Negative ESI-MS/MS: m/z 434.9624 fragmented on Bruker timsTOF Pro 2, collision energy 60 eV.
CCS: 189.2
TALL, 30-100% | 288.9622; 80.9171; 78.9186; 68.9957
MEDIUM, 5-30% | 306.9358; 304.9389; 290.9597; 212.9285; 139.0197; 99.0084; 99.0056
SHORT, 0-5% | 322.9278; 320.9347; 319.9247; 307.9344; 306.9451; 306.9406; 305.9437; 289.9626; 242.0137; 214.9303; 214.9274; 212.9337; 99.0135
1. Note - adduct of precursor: [M-H]-
2. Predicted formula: C15H12BrF3N2O3S
3. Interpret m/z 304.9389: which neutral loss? C3H5F3O2
4. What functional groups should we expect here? amide; benzene ring; pyridine; trifluoromethyl; aryl bromide
5. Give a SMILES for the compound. CS(=O)c1ccc(C(=O)Nc2cc(Br)cnc2OCC(F)(F)F)cc1
6. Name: N-[5-bromo-2-(2,2,2-trifluoroethoxy)pyridin-3-yl]-4-methanesulfinylbenzamide
